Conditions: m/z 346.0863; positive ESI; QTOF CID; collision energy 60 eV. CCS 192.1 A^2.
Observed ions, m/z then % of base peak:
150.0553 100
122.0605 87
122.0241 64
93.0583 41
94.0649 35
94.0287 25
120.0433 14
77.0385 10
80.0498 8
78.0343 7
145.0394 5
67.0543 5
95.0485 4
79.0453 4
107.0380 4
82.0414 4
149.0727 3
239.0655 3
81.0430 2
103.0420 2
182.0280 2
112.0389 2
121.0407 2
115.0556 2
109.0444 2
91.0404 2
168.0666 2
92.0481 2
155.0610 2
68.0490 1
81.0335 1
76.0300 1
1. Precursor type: [M+H]+
2. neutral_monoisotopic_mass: 345.0783
3. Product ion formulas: 122.0605 C7H8NO+; 94.0649 C6H8N+; 93.0583 C6H7N+
4. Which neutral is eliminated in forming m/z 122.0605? C9H8N2O3S
5. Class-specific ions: 77.0385 = phenyl
6. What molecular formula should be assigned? C16H15N3O4S
7. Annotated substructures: sulfone, benzene ring
8. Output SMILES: CS(=O)(=O)c1ccc(-c2noc(-c3coc(C4CCC4)n3)n2)cc1
